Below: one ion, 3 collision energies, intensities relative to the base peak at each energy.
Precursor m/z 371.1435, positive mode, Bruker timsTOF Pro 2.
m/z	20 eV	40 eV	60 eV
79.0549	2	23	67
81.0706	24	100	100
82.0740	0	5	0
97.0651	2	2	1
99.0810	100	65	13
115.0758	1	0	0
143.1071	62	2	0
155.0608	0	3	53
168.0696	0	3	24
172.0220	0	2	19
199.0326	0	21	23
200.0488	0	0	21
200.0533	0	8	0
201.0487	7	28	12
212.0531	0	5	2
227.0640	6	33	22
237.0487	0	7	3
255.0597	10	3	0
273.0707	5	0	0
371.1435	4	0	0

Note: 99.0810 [C6H11O+] is the top peak at low CE, replaced by 81.0706 [C6H9+] once the energy is high.
1. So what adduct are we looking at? [M+H]+
2. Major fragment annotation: 255.0597 C14H11N2OS+; 227.0640 C13H11N2S+; 201.0487 C11H9N2S+; 199.0326 C11H7N2S+; 172.0220 C10H6NS+; 143.1071 C8H15O2+; 99.0810 C6H11O+; 81.0706 C6H9+
3. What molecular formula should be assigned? C20H22N2O3S
4. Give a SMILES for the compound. CC(OCC1CCCCO1)C(=O)Nc1sc(-c2ccccc2)cc1C#N
5. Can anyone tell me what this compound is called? N-(3-cyano-5-phenylthiophen-2-yl)-2-[(oxan-2-yl)methoxy]propanamide
